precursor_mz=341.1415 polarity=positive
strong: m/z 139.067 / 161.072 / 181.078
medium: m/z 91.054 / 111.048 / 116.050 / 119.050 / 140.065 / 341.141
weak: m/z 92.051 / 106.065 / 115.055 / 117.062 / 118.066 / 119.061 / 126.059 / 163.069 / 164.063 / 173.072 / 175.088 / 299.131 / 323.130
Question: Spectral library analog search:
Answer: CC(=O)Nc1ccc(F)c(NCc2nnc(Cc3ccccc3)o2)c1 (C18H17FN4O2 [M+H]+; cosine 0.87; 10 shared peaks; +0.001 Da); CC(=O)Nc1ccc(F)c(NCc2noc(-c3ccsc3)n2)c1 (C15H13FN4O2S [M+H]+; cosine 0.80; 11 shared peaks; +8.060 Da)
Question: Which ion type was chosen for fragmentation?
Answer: [M+H]+
Question: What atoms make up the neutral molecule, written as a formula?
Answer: C18H17FN4O2
Question: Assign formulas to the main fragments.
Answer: 181.078 C9H10FN2O+; 139.067 C7H8FN2+; 119.050 C8H7O+; 111.048 C6H6FN+; 91.054 C7H7+
Question: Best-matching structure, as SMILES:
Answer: CC(=O)Nc1ccc(F)c(NCc2nnc(-c3ccccc3C)o2)c1
Question: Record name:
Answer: N-[4-fluoro-3-({[5-(2-methylphenyl)-1,3,4-oxadiazol-2-yl]methyl}amino)phenyl]acetamide
Question: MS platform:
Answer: Bruker timsTOF Pro 2
Question: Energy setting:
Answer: 20/40/60 eV combined
Question: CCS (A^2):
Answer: 178.3
